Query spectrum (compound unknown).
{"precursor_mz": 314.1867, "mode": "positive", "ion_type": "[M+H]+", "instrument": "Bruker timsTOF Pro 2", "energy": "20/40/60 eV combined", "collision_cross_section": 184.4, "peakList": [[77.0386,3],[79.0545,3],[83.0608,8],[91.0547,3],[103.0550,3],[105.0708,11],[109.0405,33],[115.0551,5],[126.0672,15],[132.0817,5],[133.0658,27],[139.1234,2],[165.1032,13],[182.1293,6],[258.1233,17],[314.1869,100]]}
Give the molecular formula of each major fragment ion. 258.1233 C14H16N3O2+, 165.1032 C9H13N2O+, 133.0658 C9H9O+, 126.0672 C5H8N3O+, 109.0405 C5H5N2O+
Note: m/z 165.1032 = C9H13N2O+
Neutral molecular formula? C18H23N3O2
Functional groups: amide, alcohol, benzene ring, pyrazole
Proposed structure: Cc1c(C(=O)NC2c3ccccc3CC2O)cnn1CC(C)C
